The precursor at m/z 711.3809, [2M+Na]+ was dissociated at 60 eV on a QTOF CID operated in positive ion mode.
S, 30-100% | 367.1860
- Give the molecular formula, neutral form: C17H24N6O2
- Which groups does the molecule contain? amide
- Tentative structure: Cc1cc(C(=O)NC2CCCCC2Cc2nn(C)c(=O)n2C)cnn1
